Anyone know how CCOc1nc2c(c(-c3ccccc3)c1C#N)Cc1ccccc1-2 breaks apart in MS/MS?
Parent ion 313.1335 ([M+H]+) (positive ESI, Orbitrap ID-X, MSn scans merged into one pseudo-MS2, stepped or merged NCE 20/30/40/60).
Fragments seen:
140.0492	26
141.0698	24
205.0414	60
211.0542	40
212.0495	24
213.0699	34
230.0965	25	C17H12N+
240.0806	233	C18H10N+
255.0916	25	C18H11N2+
256.0993	23	C18H12N2+
265.0760	49	C19H9N2+
266.0838	271	C19H10N2+
267.0916	121	C19H11N2+
284.0944	65	C19H12N2O+
285.1023	999	C19H13N2O+
313.1336	75	C21H17N2O+
